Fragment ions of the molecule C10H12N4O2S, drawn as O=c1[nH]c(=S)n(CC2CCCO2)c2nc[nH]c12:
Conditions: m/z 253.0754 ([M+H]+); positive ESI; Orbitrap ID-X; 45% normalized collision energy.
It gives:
strong (above 30% of base peak): 43.0178 [C2H3O+]; 55.0542 [C4H7+]; 67.0541 [C5H7+]; 151.9915 [C5H2N3OS+]; 169.0182 [C5H5N4OS+]; 170.0022
medium (5-30%): 57.0698 [C4H9+]; 85.0647 [C5H9O+]
